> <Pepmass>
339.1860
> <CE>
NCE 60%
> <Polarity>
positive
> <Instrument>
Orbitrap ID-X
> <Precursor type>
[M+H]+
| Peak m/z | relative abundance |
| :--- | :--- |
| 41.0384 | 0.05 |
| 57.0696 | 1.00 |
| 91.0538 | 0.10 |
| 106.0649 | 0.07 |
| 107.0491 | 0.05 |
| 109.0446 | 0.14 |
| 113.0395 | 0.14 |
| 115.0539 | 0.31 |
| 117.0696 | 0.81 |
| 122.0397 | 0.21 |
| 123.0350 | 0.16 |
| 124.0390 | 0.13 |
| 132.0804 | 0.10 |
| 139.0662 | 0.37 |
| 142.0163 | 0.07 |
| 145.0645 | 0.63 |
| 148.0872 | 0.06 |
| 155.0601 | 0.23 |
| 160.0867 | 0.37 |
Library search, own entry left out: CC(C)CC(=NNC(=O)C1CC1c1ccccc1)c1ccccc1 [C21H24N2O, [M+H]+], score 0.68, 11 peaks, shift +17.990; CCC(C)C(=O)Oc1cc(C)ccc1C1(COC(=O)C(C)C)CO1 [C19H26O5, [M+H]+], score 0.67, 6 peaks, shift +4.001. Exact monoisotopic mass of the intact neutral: 338.1794. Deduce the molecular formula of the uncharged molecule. C21H23FN2O. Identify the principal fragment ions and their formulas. 155.0601 C10H7N2+, 145.0645 C10H9O+, 139.0662 C7H8FN2+, 122.0397 C7H5FN+, 117.0696 C9H9+, 115.0539 C9H7+, 109.0446 C7H6F+, 57.0696 C4H9+. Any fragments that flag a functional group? 109.0446 = fluorobenzyl, 91.0538 = benzyl/tropylium, 57.0696 = butyl cation. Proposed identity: 2-(4-tert-Butylphenyl)-N'-[(E)-(3-fluorophenyl)methylidene]cyclopropanecarbohydrazide. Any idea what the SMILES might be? C(=NNC(=O)C1CC1c1ccc(C(C)(C)C)cc1)c1cccc(F)c1.
